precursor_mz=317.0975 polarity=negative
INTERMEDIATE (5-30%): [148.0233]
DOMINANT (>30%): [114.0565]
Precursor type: [M-H]-
Q: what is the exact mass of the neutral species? 318.1038
Candidate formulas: C21H15FO2 (-2.6 ppm), C12H17F2N4O2P (-3.0 ppm), C16H18N2O3S (+3.0 ppm), C11H18F4N2O2S (+7.1 ppm), C11H22ClF2N2O2P (-8.7 ppm); 65 CHNOPSFCl formulas within 10 ppm
Best-fit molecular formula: C16H18N2O3S
Ring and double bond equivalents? 9
Translate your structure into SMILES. C1CCN(C(=O)CCCc2nc3ccccc3s2)C1C(=O)O
What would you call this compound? (2R)-1-[4-(1,3-benzothiazol-2-yl)butanoyl]pyrrolidine-2-carboxylic acid
Instrument: Bruker timsTOF Pro 2
CE: 60 eV
Collision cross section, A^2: 190.5
